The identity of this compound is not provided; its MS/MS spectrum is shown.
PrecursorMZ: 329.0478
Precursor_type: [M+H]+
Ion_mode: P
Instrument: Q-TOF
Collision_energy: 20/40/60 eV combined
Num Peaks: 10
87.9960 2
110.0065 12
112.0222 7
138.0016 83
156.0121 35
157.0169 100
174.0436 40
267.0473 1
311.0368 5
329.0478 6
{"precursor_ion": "C12H14ClN4O3S+", "formula": "C12H13ClN4O3S", "name": "2-{2-[(4-chloro-1,5-dimethyl-1H-pyrazol-3-yl)formamido]ethyl}-1,3-thiazole-4-carboxylic acid", "smiles": "Cc1c(Cl)c(C(=O)NCCc2nc(C(=O)O)cs2)nn1C"}
